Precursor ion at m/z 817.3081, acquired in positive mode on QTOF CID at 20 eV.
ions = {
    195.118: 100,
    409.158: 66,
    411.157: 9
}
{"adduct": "[2M+H]+", "formula": "C23H24N2O3S", "smiles": "Cc1ccc(C(NC(=O)c2cc(S(N)(=O)=O)ccc2C)c2ccccc2)cc1C", "name": "N-[(3,4-dimethylphenyl)(phenyl)methyl]-2-methyl-5-sulfamoylbenzamide"}
